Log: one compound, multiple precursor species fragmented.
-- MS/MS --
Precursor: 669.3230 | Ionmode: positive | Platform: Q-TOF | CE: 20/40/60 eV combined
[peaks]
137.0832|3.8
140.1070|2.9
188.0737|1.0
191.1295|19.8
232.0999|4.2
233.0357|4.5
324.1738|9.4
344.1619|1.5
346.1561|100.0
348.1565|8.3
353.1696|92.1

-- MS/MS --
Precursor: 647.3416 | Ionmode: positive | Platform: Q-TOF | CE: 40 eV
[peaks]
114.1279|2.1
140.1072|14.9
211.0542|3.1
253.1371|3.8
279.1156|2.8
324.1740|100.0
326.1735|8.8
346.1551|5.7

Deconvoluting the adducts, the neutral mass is 323.1669 from 669.3230 as [2M+Na]+, 323.1672 from 647.3416 as [2M+H]+.
Formula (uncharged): C16H25N3O2S. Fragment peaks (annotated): from the [2M+Na]+ precursor, 346.1561 C16H25N3NaO2S+, 233.0357 C9H10N2NaO2S+. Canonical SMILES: CCNC(=O)c1cc(NC(=O)N2CCCCCCC2)c(C)s1. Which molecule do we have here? N-[5-(ethylcarbamoyl)-2-methylthiophen-3-yl]azocane-1-carboxamide.
